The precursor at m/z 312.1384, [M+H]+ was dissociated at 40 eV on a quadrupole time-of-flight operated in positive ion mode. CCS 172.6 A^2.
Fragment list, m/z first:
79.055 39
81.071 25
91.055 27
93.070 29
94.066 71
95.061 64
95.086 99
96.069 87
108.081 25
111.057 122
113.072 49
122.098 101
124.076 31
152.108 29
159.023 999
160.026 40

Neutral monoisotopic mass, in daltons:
311.1304
What's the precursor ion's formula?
C14H22N3O3S+
What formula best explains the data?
C14H21N3O3S
Rings/DBs:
6
Q: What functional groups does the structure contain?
sulfonamide, pyrrolidine, pyrazole
What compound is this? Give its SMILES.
Cc1c(S(=O)(=O)N2CC3(CCC3)C3COCC32)cnn1C
